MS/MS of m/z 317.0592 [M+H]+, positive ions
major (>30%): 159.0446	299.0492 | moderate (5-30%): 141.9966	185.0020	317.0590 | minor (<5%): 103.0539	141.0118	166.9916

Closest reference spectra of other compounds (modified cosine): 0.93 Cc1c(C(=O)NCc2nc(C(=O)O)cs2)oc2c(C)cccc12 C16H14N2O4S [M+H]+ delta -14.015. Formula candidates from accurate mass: C7H14ClFN6O3S (-0.4 ppm), C15H12N2O4S (+0.5 ppm), C15H9F5O2 (-1.1 ppm), C8H15ClFN4O4P (+5.0 ppm); 81 CHNOPSFCl formulas within 10 ppm. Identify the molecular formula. C15H12N2O4S. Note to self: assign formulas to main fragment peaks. 299.0492 C15H11N2O3S+; 159.0446 C10H7O2+; 141.9966 C5H4NO2S+. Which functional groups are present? carboxylic acid; amide; benzene ring; furan; thiazole. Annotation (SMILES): Cc1c(C(=O)NCc2nc(C(=O)O)cs2)oc2ccccc12. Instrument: Bruker timsTOF Pro 2. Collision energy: 20 eV. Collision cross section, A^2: 234.2.
